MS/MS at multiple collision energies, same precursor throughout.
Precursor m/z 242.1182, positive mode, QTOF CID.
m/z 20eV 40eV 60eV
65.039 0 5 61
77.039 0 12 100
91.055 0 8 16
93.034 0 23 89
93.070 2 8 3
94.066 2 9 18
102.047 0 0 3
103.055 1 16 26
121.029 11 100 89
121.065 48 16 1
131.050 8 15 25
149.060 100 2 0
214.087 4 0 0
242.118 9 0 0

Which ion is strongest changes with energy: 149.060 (C9H9O2+) at the low end, 77.039 (C6H5+) at the high end.
Q: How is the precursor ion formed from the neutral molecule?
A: [M+H]+
Q: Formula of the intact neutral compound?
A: C15H15NO2
Q: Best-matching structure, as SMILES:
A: CCOc1ccccc1C(=O)Nc1ccccc1
Q: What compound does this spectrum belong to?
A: 2-ethoxy-N-phenylbenzamide
